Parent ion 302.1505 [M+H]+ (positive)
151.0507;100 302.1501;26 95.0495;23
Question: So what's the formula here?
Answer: C16H19N3O3
Question: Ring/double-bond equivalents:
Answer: 9
Question: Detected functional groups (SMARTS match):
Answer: methoxy, urea, pyridine, furan
Question: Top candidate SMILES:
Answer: COc1ccc(NC(=O)N(Cc2ccc(C)o2)C2CC2)cn1
Question: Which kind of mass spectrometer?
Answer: Bruker timsTOF Pro 2
Question: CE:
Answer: 20 eV
Question: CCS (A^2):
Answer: 175.0
